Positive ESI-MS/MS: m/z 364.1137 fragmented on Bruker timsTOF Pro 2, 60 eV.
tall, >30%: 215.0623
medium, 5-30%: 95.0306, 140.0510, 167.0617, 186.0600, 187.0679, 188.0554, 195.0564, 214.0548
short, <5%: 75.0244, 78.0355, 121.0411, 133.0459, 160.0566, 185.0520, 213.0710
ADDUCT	[M+H]+
FORMULA	C17H18FN3O3S
GROUPS	amide; aniline nitrogen; benzene ring; pyridine; aryl fluoride
SMILES	S1(=O)(=O)CCC(CNC(=O)c2cccnc2Nc2cccc(F)c2)C1
